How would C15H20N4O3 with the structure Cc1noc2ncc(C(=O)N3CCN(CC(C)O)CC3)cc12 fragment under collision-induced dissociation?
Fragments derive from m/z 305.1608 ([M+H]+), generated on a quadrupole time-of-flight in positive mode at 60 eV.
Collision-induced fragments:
66.0339|26  78.0341|215  80.0136|152  83.0604|22  84.0683|21  92.0133|73  105.0452|281  106.0290|223  120.0085|85  133.0404|999  134.0243|112  161.0363|353
Collision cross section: 180.6
